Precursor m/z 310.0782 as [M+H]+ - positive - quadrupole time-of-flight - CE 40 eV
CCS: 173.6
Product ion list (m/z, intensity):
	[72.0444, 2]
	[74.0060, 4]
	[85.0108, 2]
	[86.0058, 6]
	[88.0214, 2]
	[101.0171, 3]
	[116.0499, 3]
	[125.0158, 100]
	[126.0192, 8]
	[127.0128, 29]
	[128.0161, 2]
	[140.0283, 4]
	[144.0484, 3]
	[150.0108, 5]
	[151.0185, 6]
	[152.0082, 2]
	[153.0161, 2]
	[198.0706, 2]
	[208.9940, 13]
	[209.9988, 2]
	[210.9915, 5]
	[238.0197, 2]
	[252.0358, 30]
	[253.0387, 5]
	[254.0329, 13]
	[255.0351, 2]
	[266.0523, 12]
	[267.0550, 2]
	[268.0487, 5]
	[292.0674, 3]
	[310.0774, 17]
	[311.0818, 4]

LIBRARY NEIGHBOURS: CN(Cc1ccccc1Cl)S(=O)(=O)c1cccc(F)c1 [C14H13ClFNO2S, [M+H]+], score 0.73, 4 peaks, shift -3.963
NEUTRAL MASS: 309.0703
CANDIDATE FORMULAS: C14H16ClN3OS (+2.1 ppm), C13H21Cl2NOS (-3.8 ppm), C9H10F3N5O4 (+7.9 ppm), C11H11F4N3O3 (-8.8 ppm), C9H18F3NO3S2 (+9.4 ppm); 62 CHNOPSFCl formulas within 10 ppm
FORMULA: C14H16ClN3OS
PRECURSOR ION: C14H17ClN3OS+
FRAGMENTS: 266.0523 C12H13ClN3S+, 252.0358 C11H11ClN3S+, 208.9940 C9H6ClN2S+, 140.0283 C5H6N3S+, 125.0158 C7H6Cl+
DIAGNOSTIC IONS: 125.0158 = chlorobenzyl
SMILES: c1cc(Cc2nnc(N3CCOC(C)C3)s2)ccc1Cl
NAME: (2R)-4-{5-[(4-chlorophenyl)methyl]-1,3,4-thiadiazol-2-yl}-2-methylmorpholine
